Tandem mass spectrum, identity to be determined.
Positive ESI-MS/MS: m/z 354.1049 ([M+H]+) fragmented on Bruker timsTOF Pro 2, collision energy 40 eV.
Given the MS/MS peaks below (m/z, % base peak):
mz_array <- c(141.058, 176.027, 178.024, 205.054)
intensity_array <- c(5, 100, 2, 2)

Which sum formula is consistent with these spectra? C16H20ClN3O2S
Report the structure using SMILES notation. O=S(=O)(CCNCc1ccc(Cl)c2cccnc12)N1CCCC1
